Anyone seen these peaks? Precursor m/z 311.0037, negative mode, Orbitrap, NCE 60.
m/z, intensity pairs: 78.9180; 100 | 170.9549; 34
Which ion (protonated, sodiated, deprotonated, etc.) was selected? [M-H]-
Formula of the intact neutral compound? C12H13BrN2O3
Double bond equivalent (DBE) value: 7
Structural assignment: O=C(O)C1CCC(C(=O)Nc2ccc(Br)cn2)C1
